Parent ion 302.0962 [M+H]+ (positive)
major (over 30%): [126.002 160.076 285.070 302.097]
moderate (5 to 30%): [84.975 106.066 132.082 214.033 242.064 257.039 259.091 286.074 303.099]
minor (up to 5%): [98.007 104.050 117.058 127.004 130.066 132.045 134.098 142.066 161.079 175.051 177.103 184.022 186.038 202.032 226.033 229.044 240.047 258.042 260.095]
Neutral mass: 301.0885. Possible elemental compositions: C23H11N (-0.7 ppm), C15H15N3O2S (+1.4 ppm), C12H14ClF2N5 (-5.5 ppm); 45 CHNOPSFCl formulas within 10 ppm. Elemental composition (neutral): C15H15N3O2S. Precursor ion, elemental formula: C15H16N3O2S+. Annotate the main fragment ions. 285.070 C15H13N2O2S+, 259.091 C14H15N2OS+, 257.039 C13H9N2O2S+, 160.076 C10H10NO+, 126.002 C5H4NOS+. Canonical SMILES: Cc1nscc1C(=O)N1CCCc2cc(C(N)=O)ccc21. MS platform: Bruker timsTOF Pro 2. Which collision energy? 20/40/60 eV combined. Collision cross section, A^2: 174.1.
